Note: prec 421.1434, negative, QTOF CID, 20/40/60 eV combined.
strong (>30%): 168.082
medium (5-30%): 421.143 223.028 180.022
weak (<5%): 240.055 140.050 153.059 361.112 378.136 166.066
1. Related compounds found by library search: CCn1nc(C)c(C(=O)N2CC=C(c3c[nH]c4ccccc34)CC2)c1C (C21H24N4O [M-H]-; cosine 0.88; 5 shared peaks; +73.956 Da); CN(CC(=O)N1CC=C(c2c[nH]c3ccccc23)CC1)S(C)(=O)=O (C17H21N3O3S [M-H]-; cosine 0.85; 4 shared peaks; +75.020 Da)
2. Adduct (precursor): [M-H]-
3. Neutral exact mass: 422.1510
4. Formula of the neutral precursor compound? C23H23ClN4O2
5. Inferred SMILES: NC(=O)NC(CC(=O)N1CC=C(c2c[nH]c3ccccc23)CC1)c1ccccc1Cl
